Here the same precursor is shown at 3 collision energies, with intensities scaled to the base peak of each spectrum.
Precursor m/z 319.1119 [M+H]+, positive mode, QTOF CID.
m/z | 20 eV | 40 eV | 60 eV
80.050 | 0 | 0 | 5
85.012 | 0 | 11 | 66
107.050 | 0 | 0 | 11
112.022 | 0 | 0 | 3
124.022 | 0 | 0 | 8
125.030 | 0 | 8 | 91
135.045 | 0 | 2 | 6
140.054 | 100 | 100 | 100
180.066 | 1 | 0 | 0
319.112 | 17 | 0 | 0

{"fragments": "140.054 C7H10NS+; 125.030 C6H7NS+; 107.050 C7H7O+", "formula": "C16H18N2O3S", "smiles": "CCc1nc(C(C)NC(=O)Cc2ccc(C(=O)O)cc2)cs1"}
